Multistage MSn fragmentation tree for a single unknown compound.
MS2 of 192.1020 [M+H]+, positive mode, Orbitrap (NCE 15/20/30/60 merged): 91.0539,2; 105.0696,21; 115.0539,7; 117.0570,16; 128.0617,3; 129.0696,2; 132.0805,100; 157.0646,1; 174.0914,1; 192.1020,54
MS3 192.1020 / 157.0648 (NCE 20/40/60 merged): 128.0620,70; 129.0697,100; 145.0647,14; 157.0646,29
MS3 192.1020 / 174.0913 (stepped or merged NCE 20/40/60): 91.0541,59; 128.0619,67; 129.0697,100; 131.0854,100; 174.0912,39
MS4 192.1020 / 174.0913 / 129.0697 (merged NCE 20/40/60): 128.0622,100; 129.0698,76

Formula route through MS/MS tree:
C11H14NO2+, minus H5NO gives C11H9O+
C11H14NO2+, minus H2O gives C11H12NO+, minus CH3NO gives C10H9+
Formula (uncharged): C11H13NO2. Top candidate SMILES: O=C(O)CC1NCCc2ccccc21.
